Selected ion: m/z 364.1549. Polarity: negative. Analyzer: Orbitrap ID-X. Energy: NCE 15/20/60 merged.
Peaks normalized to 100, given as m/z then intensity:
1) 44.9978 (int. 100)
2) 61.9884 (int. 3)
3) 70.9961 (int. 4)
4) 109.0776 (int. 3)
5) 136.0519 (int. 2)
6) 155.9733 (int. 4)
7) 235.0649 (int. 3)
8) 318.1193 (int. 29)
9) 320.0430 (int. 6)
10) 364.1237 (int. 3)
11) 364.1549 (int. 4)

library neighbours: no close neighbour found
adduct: [M+Cl]-
candidate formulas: C9H25ClFN9O (+0.1 ppm), C17H23N5O2 (+1.0 ppm), C12H26F3N5S (-1.8 ppm), C14H24FN5O3 (-2.5 ppm), C12H23F4N5O (+4.9 ppm); 13 CHNOPSFCl formulas within 5 ppm
formula: C17H23N5O2
precursor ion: C17H23ClN5O2-
smiles: COc1ccc(-c2cn(CC(=O)NC3CCCCCC3)nn2)cn1
